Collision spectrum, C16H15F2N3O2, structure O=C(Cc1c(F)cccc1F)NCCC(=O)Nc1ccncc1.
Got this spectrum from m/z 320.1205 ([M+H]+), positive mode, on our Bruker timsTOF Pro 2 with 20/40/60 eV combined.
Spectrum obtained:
78.035 ... 33 / 95.061 ... 1000 / 96.045 ... 82 / 127.036 ... 61 /
149.072 ... 205 / 226.068 ... 29 / 320.121 ... 257
CCS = 175.7
